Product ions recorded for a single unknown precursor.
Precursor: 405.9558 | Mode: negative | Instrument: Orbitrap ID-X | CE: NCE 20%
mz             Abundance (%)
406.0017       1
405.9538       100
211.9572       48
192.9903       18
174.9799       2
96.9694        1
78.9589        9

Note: [M-H]- assumed; M = 405.9558 + 1.0073 = 406.9631 Da.
The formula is C10H11BrN5O6P (+0.1 ppm, RDBE 8).
Fragments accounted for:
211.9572 C5H3BrN5-, loss of C5H7O6P
192.9903 C5H6O6P-, loss of C5H4BrN5
78.9589 O3P-, loss of C10H10BrN5O3; metaphosphate
Matched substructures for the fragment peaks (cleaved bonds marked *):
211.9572 *n1c(Br)nc2c(N)ncnc21
192.9903 *C1OC2COP(=O)(O)OC2C1O
Output: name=8-Br-cAMP; formula=C10H11BrN5O6P; smiles=Nc1ncnc2c1nc(Br)n2C1OC2COP(=O)(O)OC2C1O
Ontology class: Cyclic purine nucleotides
